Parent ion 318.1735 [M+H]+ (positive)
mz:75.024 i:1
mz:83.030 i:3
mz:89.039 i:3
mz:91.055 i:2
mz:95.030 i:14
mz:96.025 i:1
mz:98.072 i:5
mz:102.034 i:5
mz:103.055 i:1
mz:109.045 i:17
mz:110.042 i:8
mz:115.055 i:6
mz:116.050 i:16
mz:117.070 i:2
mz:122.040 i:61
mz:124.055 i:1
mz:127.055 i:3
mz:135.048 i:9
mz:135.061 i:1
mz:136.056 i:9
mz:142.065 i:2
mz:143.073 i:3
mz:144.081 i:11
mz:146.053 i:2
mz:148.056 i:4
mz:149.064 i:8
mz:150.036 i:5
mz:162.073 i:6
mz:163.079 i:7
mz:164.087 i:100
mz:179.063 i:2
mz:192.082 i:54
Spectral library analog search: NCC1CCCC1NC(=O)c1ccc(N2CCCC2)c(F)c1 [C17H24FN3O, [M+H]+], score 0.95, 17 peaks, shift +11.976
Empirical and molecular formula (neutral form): C16H20FN5O
Please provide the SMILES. c1(N2CCCC2)ccc(C(=O)NCc2nnc(C)n2C)cc1F
Instrument: Bruker timsTOF Pro 2
CE: 60 eV
CCS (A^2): 181.8
